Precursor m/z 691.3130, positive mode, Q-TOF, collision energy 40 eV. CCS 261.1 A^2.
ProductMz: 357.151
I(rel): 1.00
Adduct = [2M+Na]+
Formula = C14H21F3N4O2
